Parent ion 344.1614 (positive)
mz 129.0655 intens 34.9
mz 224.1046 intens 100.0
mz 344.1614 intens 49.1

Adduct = [M+Na]+
Neutral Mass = 321.1729
Formula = C21H23NO2
Fragments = 224.1046 C13H15NNaO+
Class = Organic oxygen compounds > Organooxygen compounds
Smiles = O=C(CC1CCCC(CC(=O)c2ccccc2)N1)c1ccccc1
Name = 2-(6-phenacylpiperidin-2-yl)-1-phenylethanone
Instrument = Orbitrap ID-X
Collision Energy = NCE 20/30/60 merged
